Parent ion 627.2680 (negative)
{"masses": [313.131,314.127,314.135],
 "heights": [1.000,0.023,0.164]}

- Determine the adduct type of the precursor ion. [2M-H]-
- From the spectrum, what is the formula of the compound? C16H18N4O3
- Annotate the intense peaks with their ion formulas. 313.131 C16H17N4O3-
- Anyone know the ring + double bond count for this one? 10
- Structure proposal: C1(NC(=O)c2ccc(-n3cncn3)cc2C)CCC(C(=O)O)C1
- Instrument: Bruker timsTOF Pro 2
- Energy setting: 40 eV
- Collision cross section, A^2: 241.2
